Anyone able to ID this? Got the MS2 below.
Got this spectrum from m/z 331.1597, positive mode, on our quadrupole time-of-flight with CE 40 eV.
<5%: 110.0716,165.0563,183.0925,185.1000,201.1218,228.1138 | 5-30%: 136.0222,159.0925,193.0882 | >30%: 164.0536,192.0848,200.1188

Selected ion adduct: [M+H]+
Molecular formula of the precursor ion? C17H23N4OS+
What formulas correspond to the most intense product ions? 200.1188 C12H14N3+, 192.0848 C11H14NS+, 164.0536 C9H10NS+, 159.0925 C10H11N2+
Precursor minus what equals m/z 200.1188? C5H9NOS
What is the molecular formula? C17H22N4OS
Which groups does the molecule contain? amide, tertiary amine, thioether, benzene ring, pyrazole
Structure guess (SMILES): c1cccc(C(C(=O)Nc2cc(C)nn2C)N2CCSCC2)c1
Compound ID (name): N-(1,3-dimethyl-1H-pyrazol-5-yl)-2-phenyl-2-(thiomorpholin-4-yl)acetamide
